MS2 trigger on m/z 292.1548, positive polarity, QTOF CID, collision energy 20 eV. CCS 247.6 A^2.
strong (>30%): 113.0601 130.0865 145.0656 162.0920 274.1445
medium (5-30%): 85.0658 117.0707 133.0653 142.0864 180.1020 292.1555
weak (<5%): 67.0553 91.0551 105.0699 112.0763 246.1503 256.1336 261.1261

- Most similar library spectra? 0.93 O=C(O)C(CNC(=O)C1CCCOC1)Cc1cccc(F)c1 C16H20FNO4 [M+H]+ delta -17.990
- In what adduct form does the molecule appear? [M+H]+
- Calc. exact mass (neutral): 291.1471
- Which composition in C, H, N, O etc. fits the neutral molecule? C16H21NO4
- Annotated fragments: 274.1445 C16H20NO3+; 162.0920 C10H12NO+; 145.0656 C10H9O+
- Give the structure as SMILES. O=C(O)C(CNC(=O)C1CCCOC1)Cc1ccccc1
